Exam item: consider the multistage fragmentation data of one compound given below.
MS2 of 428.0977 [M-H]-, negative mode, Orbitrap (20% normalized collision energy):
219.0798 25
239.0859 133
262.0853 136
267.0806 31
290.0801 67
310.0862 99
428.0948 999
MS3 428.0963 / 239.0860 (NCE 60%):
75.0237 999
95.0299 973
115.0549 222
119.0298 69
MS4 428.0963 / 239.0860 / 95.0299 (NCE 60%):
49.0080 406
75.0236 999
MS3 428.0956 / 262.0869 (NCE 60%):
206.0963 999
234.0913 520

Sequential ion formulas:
C22H19FNO5S-, minus C5H7FO3S gives C17H12NO2-
Predicted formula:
C22H20FNO5S
Candidate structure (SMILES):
c1ccc(F)c(C2C(=C(O)c3ccc(C)cc3)C(=O)C(=O)N2C2CCS(=O)(=O)C2)c1
